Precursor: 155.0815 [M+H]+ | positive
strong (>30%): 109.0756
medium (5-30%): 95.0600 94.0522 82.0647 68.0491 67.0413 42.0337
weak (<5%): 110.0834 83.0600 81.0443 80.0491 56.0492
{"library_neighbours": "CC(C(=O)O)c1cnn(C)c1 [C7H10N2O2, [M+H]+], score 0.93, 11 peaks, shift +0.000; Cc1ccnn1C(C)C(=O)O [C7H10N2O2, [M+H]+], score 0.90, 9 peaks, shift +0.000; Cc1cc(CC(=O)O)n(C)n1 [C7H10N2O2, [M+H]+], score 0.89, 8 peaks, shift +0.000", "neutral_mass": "154.0742", "candidate_formulas": "C7H10N2O2 (0.0 ppm)", "formula": "C7H10N2O2", "fragments": "109.0756 C6H9N2+; 95.0600 C5H7N2+; 94.0522 C5H6N2+; 83.0600 C4H7N2+; 81.0443 C4H5N2+", "rdbe": "4", "smiles": "CC(C(=O)O)c1ccnn1C", "name": "2-(1-methyl-1H-pyrazol-5-yl)propanoic acid", "instrument": "Orbitrap ID-X", "collision_energy": "NCE 60"}
